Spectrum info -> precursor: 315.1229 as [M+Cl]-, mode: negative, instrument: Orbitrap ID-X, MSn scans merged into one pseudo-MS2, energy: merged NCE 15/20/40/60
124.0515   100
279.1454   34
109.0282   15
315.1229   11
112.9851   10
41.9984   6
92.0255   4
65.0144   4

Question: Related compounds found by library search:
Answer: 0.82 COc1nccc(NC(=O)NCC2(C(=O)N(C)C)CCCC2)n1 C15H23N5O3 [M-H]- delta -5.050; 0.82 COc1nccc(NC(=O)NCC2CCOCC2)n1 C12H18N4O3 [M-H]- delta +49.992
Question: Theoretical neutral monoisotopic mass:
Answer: 280.1535
Question: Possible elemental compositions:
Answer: C13H20N4O3 (-0.1 ppm), C13H28O2S2 (+1.5 ppm), C8H21ClN8O (+2.9 ppm), C10H21FN4O4 (-4.2 ppm), C12H24O7 (+4.6 ppm); 6 CHNOPSFCl formulas within 5 ppm
Question: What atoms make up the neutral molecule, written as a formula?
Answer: C13H20N4O3
Question: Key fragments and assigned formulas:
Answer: 279.1454 C13H19N4O3-, 124.0515 C5H6N3O-, 41.9984 CNO-
Question: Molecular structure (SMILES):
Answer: COc1nccc(NC(=O)NC2CCOC(C)(C)C2)n1
